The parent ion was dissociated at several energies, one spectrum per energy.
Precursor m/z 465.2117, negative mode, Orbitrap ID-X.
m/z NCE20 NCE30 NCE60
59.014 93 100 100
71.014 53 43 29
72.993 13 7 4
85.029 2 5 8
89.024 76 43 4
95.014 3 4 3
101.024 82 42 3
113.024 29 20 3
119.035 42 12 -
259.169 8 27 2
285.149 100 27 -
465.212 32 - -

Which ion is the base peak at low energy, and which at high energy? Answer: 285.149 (C18H21O3-) and 59.014 (C2H3O2-), respectively.
1. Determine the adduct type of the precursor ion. [M-H]-
2. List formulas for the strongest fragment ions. 285.149 C18H21O3-, 119.035 C4H7O4-, 113.024 C5H5O3-, 101.024 C4H5O3-, 89.024 C3H5O3-, 72.993 C2HO3-, 71.014 C3H3O2-, 59.014 C2H3O2-
3. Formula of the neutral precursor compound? C24H34O9
4. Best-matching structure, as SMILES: CC(C)=CCc1cc(OC2OC(CO)C(O)C(O)C2O)cc(CC=C(C)C)c1C(O)C(=O)O
